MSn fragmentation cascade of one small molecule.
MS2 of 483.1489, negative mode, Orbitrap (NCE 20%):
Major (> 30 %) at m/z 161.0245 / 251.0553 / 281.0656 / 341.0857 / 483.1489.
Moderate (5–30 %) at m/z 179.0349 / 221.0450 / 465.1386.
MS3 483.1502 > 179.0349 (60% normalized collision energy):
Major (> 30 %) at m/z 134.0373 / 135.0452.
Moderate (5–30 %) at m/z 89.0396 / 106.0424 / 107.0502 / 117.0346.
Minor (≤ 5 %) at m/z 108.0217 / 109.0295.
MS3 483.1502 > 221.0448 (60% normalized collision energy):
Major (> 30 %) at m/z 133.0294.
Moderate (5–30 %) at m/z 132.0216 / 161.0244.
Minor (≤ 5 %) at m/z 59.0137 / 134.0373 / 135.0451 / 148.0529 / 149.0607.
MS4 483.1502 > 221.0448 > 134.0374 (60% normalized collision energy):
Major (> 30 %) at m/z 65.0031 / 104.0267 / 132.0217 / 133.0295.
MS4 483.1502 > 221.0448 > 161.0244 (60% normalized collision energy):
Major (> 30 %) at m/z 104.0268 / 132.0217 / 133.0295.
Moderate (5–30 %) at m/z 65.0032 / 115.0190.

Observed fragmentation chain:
C22H27O12- -(C13H20O8)-> C9H7O4-
C22H27O12- -(C11H18O7)-> C11H9O5- -(C3H3O3)-> C8H6O2-
C22H27O12- -(C11H18O7)-> C11H9O5- -(C2H4O2)-> C9H5O3-
1. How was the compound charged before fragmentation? [M-H]-
2. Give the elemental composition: C22H28O12
3. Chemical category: Hydroxycinnamic acids and derivatives
4. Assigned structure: CC(COC1OC(COC(=O)C=Cc2ccc(O)c(O)c2)C(O)C(O)C1O)C1(O)COC(=O)C1
